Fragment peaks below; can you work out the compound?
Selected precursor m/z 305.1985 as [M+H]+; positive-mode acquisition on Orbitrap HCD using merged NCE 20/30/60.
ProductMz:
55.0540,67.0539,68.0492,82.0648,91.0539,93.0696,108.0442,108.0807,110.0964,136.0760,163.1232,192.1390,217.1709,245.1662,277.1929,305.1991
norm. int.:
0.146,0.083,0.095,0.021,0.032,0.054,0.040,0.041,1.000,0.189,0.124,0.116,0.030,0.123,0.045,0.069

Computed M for [M+H]+: 305.1985 - 1.0073 = 304.1912
Candidates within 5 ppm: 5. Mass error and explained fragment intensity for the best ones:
C13H25FN4O3 +0.5 ppm, 79%
C14H29N2O3P -1.2 ppm, 66%
C15H29ClN2O2 -1.7 ppm, 64%
C9H24N10S +2.0 ppm, 66%
C16H24N4O2 +4.3 ppm, 93%
Of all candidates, C16H24N4O2 explains the product ions best (+4.3 ppm, RDBE 7).
Product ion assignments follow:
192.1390 C12H18NO+, loss of C4H7N3O
136.0760 C8H10NO+, loss of C8H15N3O
110.0964 C7H12N+, loss of C9H13N3O2
93.0696 C7H9+, loss of C9H16N4O2
68.0492 C4H6N+, loss of C12H19N3O2
67.0539 C5H7+, loss of C11H18N4O2
55.0540 C4H7+, loss of C12H18N4O2
Possible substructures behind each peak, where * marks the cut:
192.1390 *C1CC2CCC(C1)N2C(=O)C1CCC1
136.0760 *C(=O)N1C2CCC1CC(*)C2
110.0964 *C1CC2CCC(C1)N2*
55.0540 *C1CCC1
Correct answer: COCc1cn(C2CC3CCC(C2)N3C(=O)C2CCC2)nn1 with formula C16H24N4O2
